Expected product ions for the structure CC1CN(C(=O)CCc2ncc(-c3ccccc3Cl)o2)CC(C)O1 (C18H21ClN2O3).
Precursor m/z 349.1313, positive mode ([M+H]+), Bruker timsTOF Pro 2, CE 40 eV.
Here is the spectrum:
192.0218 100; 137.0162 66; 234.0324 55; 206.0376 11; 151.0318 10
